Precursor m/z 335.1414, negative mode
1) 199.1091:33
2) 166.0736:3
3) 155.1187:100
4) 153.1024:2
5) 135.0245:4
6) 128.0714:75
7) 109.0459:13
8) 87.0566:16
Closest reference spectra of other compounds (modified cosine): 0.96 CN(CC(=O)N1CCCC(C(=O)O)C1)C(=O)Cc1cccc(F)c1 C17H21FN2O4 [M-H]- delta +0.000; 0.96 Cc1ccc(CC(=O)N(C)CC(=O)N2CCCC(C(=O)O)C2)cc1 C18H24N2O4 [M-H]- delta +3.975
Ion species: [M-H]-
What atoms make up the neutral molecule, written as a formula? C17H21FN2O4
Assign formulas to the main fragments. 199.1091 C9H15N2O3-; 166.0736 C8H10N2O2-; 155.1187 C8H15N2O-; 128.0714 C6H10NO2-; 109.0459 C7H6F-; 87.0566 C3H7N2O-
Write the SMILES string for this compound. CN(CC(=O)N1CCCC(C(=O)O)C1)C(=O)Cc1ccccc1F
Assigned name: 1-{2-[2-(2-fluorophenyl)-N-methylacetamido]acetyl}piperidine-3-carboxylic acid
Instrument: Bruker timsTOF Pro 2
Energy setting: 40 eV
CCS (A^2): 179.5
